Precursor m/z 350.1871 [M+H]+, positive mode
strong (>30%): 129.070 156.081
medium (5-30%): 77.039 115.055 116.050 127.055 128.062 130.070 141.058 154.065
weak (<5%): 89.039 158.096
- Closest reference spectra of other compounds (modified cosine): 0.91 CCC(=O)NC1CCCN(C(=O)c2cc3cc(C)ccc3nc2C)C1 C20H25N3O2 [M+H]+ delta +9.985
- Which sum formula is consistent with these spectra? C21H23N3O2
- Which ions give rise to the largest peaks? 158.096 C11H12N+, 156.081 C11H10N+, 154.065 C11H8N+, 141.058 C10H7N+, 127.055 C10H7+, 116.050 C8H6N+, 89.039 C7H5+, 77.039 C6H5+
- What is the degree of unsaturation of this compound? 12
- Connectivity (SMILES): O(C)c1c(C)cnc(CNC(=O)c2cc3cc(C)ccc3nc2C)c1C
- Which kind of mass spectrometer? Bruker timsTOF Pro 2
- Which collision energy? 60 eV
- Collision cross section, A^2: 193.4
